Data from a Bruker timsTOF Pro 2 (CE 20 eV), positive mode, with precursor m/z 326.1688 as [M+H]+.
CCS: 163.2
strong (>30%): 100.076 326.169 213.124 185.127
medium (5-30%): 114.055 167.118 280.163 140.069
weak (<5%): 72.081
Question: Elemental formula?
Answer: C13H22F3N3O3
Question: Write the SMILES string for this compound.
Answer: CCN(CCN(C)CC(F)(F)F)C(=O)C1CCC(C(=O)O)N1
Question: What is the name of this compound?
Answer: (2S,5R)-5-[ethyl({2-[methyl(2,2,2-trifluoroethyl)amino]ethyl})carbamoyl]pyrrolidine-2-carboxylic acid
